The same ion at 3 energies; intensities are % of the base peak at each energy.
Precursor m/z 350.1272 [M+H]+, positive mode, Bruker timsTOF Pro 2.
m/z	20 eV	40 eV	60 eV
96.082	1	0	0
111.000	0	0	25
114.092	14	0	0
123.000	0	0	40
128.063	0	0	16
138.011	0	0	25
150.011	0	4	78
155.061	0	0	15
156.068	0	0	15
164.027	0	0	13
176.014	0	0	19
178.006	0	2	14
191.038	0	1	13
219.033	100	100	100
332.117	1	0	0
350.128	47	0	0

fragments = 219.033 C11H8ClN2O+, 191.038 C10H8ClN2+, 156.068 C10H8N2+, 155.061 C10H7N2+, 114.092 C6H12NO+, 111.000 C6H4Cl+
formula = C17H20ClN3O3
smiles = Cc1nn(-c2ccc(Cl)cc2)cc1C(=O)N1CC(CO)CC1CO
